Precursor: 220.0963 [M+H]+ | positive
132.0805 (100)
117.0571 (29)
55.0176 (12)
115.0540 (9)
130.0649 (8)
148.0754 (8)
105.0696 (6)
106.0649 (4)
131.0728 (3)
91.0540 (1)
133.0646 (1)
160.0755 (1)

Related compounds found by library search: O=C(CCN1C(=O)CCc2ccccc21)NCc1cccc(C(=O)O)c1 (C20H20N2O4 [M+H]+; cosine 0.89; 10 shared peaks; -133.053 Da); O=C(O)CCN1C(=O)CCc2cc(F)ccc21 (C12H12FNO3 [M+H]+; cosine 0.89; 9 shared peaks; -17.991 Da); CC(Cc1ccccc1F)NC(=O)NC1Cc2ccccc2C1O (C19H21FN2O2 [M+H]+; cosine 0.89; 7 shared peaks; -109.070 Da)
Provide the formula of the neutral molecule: C12H13NO3
What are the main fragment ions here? 132.0805 C9H10N+; 130.0649 C9H8N+; 117.0571 C8H7N+; 115.0540 C9H7+; 55.0176 C3H3O+
Structure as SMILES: c12ccccc1CCC(=O)N2CCC(=O)O
MS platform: Orbitrap ID-X
CE: NCE 60%
